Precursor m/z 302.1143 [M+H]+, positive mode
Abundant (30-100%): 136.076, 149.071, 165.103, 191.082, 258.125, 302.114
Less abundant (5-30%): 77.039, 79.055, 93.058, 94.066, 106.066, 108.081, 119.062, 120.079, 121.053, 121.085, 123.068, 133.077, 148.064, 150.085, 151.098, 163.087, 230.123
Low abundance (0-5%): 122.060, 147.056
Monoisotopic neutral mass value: 301.1063
Formulas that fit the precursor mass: C12H16FN3O5 (-1.2 ppm), C11H22F2NO2PS (-2.2 ppm), C15H15N3O4 (+2.5 ppm), C12H22ClF2NOS (-2.8 ppm), C10H21F2N3OS2 (-7.9 ppm); 38 CHNOPSFCl formulas within 10 ppm
Top-ranked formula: C15H15N3O4
Identify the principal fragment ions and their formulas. 258.125 C14H16N3O2+, 136.076 C8H10NO+, 106.066 C7H8N+
Structure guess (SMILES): COc1c(C)cnc(Cn2nc(-c3ccco3)oc2=O)c1C
Identify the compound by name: 5-(furan-2-yl)-3-[(4-methoxy-3,5-dimethylpyridin-2-yl)methyl]-2,3-dihydro-1,3,4-oxadiazol-2-one
Which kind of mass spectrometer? Bruker timsTOF Pro 2
Collision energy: 20/40/60 eV combined
CCS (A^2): 169.7
